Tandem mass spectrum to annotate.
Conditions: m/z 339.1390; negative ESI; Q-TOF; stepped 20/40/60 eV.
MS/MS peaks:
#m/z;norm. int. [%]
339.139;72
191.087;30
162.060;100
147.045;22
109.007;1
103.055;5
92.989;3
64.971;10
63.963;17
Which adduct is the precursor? [M-H]-. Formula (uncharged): C16H24N2O4S. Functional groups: carboxylic acid; sulfonamide; benzene ring. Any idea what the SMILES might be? CN(C(Cc1ccccc1)C(=O)O)S(=O)(=O)N1CCCCCC1.
